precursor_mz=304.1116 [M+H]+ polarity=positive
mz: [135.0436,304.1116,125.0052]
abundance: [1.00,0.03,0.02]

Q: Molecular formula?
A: C15H17N3O2S
Q: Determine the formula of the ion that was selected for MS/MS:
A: C15H18N3O2S+
Q: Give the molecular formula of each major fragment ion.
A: 135.0436 C8H7O2+
Q: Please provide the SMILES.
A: c1cnc(SCCCNCc2ccc3c(c2)OCO3)nc1
Q: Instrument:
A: Orbitrap ID-X
Q: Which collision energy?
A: NCE 20%
